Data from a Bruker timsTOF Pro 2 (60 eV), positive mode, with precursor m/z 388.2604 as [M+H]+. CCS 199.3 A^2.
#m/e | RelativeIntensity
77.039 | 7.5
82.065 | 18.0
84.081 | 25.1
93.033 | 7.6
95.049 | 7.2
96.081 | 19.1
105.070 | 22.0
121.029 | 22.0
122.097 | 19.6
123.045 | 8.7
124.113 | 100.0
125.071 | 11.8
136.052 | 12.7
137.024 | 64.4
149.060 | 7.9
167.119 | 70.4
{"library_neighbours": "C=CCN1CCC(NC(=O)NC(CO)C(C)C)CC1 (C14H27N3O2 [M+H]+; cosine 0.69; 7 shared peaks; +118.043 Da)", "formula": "C22H33N3O3", "rdbe": "8", "smiles": "c1(OCC)ccccc1OC1CCN(C(=O)NC2CCN(C3CC3)CC2)CC1", "name": "N-(1-cyclopropylpiperidin-4-yl)-4-(2-ethoxyphenoxy)piperidine-1-carboxamide"}
